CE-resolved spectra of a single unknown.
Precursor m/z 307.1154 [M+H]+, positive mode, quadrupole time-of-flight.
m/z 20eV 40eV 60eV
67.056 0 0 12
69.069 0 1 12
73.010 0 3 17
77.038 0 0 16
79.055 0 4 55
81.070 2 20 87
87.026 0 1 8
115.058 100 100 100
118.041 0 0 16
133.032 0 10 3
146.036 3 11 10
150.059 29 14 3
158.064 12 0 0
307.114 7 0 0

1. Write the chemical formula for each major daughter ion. 158.064 C7H12NOS+; 150.059 C5H12NO2S+; 133.032 C5H9O2S+; 115.058 C6H11S+; 81.070 C6H9+; 79.055 C6H7+; 73.010 C3H5S+; 69.069 C5H9+
2. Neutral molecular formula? C12H22N2O3S2
3. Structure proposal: CC1(CNC(=O)NC2CCCS(=O)(=O)C2)CCCS1
